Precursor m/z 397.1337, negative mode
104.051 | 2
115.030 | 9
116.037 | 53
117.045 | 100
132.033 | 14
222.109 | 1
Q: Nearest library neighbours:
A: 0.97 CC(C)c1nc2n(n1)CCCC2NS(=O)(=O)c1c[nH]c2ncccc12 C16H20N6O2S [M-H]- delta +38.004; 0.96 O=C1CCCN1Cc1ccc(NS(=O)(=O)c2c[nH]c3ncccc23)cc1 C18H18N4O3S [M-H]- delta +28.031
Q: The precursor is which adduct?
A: [M-H]-
Q: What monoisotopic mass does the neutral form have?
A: 398.1413
Q: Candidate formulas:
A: C20H22N4O3S (-0.7 ppm), C18H16F2N8O (-1.3 ppm), C13H25ClFN6O3P (+2.9 ppm), C14H22ClF3N6O2 (-8.8 ppm); 151 CHNOPSFCl formulas within 10 ppm
Q: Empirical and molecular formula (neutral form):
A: C20H22N4O3S
Q: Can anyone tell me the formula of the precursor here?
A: C20H21N4O3S-
Q: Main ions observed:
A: 117.045 C7H5N2-; 115.030 C7H3N2-
Q: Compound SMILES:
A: Cc1cc(C(=O)NC2CCCC2)ccc1NS(=O)(=O)c1c[nH]c2ncccc12
Q: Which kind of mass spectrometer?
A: Bruker timsTOF Pro 2
Q: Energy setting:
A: 60 eV
Q: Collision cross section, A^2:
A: 199.2
